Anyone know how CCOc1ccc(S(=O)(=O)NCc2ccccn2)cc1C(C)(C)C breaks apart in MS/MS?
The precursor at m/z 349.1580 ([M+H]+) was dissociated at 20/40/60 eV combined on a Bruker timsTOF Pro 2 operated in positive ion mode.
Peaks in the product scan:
masses: [349.1584, 171.0229, 92.0496, 149.0964, 197.0639, 182.0400, 107.0606, 121.0650, 105.0701, 133.0652, 148.0888]
heights: [100, 34, 18, 13, 13, 11, 10, 10, 9, 8, 7]
annotation: ["C18H25N2O3S+", null, "C6H6N+", "C10H13O+", "C10H13O2S+", "C9H10O2S+", "C6H7N2+", "C8H9O+", "C8H9+", null, "C10H12O+"]
CCS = 188.4
